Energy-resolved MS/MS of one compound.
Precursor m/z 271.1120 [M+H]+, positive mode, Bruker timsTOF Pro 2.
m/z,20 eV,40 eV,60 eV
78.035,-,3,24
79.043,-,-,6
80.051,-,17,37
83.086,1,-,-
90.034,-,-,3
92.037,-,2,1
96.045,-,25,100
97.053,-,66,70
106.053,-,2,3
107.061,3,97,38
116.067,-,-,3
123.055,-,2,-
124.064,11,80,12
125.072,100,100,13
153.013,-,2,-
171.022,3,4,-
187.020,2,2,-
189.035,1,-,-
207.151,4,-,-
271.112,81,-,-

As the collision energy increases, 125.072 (C6H9N2O+) gives way to 96.045 (C5H6NO+) as the dominant ion.
FRAGMENTS	125.072 C6H9N2O+; 124.064 C6H8N2O+; 107.061 C6H7N2+; 96.045 C5H6NO+; 80.051 C5H6N+; 78.035 C5H4N+
FORMULA	C12H18N2O3S
SMILES	Cc1cc(NS(=O)(=O)CCC2(C)CC2)c[nH]c1=O
